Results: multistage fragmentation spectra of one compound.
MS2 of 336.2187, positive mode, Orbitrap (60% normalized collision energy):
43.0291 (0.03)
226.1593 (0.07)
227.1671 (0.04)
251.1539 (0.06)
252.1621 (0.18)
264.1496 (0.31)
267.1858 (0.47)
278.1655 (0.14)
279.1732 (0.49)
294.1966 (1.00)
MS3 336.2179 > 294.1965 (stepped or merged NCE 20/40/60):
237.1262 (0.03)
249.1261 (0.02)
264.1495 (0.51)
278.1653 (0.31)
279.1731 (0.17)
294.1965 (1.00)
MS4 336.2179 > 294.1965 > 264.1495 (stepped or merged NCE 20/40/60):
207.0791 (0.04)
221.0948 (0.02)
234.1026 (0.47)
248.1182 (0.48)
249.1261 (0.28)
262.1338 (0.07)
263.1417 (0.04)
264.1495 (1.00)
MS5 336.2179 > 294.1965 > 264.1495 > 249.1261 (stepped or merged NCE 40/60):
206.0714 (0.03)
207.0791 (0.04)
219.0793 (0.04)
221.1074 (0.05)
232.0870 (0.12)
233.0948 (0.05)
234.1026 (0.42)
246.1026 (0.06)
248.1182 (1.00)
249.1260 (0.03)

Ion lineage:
C20H26N5+ -(CH2N2)-> C19H24N3+ -(C2H6)-> C17H18N3+ -(CH3)-> C16H15N3+
{"adduct": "[M+H]+", "formula": "C20H25N5", "smiles": "CC(C)(C)c1ccnc(-c2cc(C(C)(C)C)cc(C(N)=NC#N)n2)c1"}
